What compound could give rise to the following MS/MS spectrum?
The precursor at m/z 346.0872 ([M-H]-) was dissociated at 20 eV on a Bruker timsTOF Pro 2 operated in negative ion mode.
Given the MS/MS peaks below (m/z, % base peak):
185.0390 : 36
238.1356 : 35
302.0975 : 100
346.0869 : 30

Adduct [M-H]- -> M = 346.0872 + 1.0073 = 347.0945 Da
85 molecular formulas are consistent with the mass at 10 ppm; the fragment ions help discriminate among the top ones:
C11H20F3N3O2S2 -1.2 ppm, 100%
C16H17N3O4S +1.4 ppm, 100%
C13H18FN3O5S -1.9 ppm, 100%
Parsimony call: C16H17N3O4S (+1.4 ppm, RDBE 10) beats C11H20F3N3O2S2, which covers the fragments equally but needs more heteroatom kinds.
Diagnostic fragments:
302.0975 C15H16N3O2S-, loss of carbon dioxide (CO2)
185.0390 C7H9N2O2S-, loss of C9H7NO2
Pieces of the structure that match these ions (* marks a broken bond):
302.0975 *c1cccc2c1N(S(=O)(=O)c1cn3c(n1)CCCC3)CC2
185.0390 *S(=O)(=O)c1cn2c(n1)CCCC2
Answer: C16H17N3O4S, O=C(O)c1cccc2c1N(S(=O)(=O)c1cn3c(n1)CCCC3)CC2
